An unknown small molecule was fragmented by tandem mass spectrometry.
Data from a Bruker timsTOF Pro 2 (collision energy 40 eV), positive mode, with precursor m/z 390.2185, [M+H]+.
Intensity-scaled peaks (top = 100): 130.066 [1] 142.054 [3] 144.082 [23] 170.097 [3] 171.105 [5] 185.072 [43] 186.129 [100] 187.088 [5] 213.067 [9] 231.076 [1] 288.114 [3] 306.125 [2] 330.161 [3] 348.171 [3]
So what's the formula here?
C24H27N3O2
Any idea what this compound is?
N-[2,6-bis(propan-2-yl)phenyl]-6-methyl-4-oxo-1-phenyl-1,4-dihydropyridazine-3-carboxamide
Annotation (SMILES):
Cc1cc(=O)c(C(=O)Nc2c(C(C)C)cccc2C(C)C)nn1-c1ccccc1
